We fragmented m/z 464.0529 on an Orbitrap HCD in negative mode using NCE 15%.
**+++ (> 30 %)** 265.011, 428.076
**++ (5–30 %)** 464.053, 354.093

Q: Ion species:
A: [M+Cl]-
Q: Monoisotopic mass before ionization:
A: 429.0817
Q: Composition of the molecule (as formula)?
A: C20H19N3O4S2
Q: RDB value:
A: 13
Q: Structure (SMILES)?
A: c1cc(SCC(=O)Nc2ccc(OCC)cc2)nnc1S(=O)(=O)c1ccccc1
Q: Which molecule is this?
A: 2-{[6-(BENZENESULFONYL)PYRIDAZIN-3-YL]SULFANYL}-N-(4-ETHOXYPHENYL)ACETAMIDE
